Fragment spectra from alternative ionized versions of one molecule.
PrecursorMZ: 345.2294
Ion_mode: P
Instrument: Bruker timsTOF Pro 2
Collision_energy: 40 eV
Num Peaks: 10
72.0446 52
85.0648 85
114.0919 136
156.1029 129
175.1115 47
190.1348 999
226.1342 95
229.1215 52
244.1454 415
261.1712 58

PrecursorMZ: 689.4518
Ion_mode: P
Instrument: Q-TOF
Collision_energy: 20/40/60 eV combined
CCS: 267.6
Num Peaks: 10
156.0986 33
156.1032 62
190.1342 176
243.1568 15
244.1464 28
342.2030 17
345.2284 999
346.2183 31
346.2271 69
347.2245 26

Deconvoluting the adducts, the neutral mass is 344.2221 from 345.2294 as [M+H]+; 344.2223 from 689.4518 as [2M+H]+.
Question: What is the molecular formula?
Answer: C19H28N4O2
Question: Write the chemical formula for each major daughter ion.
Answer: from the [M+H]+ precursor, 244.1454 C14H18N3O+; 226.1342 C14H16N3+; 190.1348 C11H16N3+; 156.1029 C8H14NO2+; 114.0919 C6H12NO+
Question: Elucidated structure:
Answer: c1(C(C)(C)C)nc2cc(NC(=O)CCNC(=O)C(C)(C)C)ccc2[nH]1
Question: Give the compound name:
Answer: N-{2-[(2-tert-butyl-1H-1,3-benzodiazol-5-yl)carbamoyl]ethyl}-2,2-dimethylpropanamide
